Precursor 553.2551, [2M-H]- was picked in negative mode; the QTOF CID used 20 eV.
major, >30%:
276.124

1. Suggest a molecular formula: C15H19NO4
